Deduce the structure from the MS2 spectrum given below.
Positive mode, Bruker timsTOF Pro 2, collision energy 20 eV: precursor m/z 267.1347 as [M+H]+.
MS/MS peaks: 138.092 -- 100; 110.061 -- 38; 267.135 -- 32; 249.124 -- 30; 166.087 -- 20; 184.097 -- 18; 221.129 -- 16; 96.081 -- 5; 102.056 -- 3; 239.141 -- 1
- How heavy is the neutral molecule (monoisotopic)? 266.1267
- Precursor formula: C13H19N2O4+
- Give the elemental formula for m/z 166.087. C9H12NO2+
- Formula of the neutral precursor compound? C13H18N2O4
- How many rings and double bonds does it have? 6
- Functional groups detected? carboxylic acid, amide
- What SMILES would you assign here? c1(C)noc(C)c1CC(C)C(=O)NC1(C(=O)O)CC1
- Identify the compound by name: 1-[3-(3,5-dimethyl-1,2-oxazol-4-yl)-2-methylpropanamido]cyclopropane-1-carboxylic acid
